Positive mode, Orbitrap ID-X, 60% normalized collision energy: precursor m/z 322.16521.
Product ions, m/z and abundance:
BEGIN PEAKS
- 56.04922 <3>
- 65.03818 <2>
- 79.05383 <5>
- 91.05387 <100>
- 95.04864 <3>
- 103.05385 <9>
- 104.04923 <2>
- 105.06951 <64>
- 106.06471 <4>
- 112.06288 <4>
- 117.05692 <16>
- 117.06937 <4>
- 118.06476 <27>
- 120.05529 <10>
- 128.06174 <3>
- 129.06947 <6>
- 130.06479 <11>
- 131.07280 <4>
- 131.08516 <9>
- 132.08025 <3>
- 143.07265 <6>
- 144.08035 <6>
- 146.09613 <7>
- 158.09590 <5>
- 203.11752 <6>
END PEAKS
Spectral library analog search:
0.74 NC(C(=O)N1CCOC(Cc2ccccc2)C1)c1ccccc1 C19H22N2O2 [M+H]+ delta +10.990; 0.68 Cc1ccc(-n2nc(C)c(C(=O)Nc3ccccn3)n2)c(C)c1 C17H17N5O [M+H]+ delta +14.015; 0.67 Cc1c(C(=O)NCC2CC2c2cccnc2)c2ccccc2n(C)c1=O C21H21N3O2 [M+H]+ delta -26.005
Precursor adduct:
[M+H]+
Formulas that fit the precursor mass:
C15H25F2NO2S (+1.6 ppm), C10H20F5N5O (-2.7 ppm), C18H19N5O (-3.2 ppm); 12 CHNOPSFCl formulas within 5 ppm
What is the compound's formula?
C18H19N5O
Output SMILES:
c12ccccc1nn(CC(=O)NN=C(CC)Cc1ccccc1)n2
